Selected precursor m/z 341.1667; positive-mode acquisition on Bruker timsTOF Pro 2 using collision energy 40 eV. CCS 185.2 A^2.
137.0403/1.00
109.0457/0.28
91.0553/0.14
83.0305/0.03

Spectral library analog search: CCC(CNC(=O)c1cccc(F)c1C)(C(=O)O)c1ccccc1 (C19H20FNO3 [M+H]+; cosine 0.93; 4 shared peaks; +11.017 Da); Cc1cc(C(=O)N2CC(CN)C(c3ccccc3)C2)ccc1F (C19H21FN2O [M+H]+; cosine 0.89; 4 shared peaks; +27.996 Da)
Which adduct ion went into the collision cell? [M+H]+
State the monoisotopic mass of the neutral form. 340.1587
Candidate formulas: C14H27Cl2FN4 (-0.8 ppm), C12H23ClF2N6O (+1.3 ppm), C20H21FN2O2 (+2.1 ppm), C12H25FN4O4S (+4.0 ppm), C15H21F5N2O (+5.9 ppm); 47 CHNOPSFCl formulas within 10 ppm
Empirical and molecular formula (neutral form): C20H21FN2O2
Annotated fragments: 137.0403 C8H6FO+, 109.0457 C7H6F+
Notable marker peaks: 109.0457 = fluorobenzyl
SMILES: Cc1ccc(C(=O)N2CCC(C(=O)NCc3ccccc3)C2)cc1F
